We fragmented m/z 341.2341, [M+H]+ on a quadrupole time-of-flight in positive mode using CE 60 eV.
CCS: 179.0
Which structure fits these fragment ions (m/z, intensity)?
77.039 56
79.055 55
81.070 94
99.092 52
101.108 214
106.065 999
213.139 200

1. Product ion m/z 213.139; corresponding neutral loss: C6H12N2O
2. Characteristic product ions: 77.039 = phenyl
3. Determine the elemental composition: C20H28N4O
4. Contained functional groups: amide; tertiary amine; aniline nitrogen; nitrile; benzene ring; piperazine
5. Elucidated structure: CN1CCN(C(=O)Cc2ccc(NC3CCCC(C#N)C3)cc2)CC1
